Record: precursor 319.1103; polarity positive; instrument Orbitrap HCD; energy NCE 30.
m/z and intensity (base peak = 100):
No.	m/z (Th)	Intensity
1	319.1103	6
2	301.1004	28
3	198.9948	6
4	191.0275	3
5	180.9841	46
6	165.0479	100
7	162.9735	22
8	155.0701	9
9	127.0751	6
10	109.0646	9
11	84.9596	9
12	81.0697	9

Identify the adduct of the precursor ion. [M+H]+
Elemental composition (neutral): C16H18N2O3S
Translate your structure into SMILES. Cc1cccc2sc(NC(=O)C3CCCCC3C(=O)O)nc12
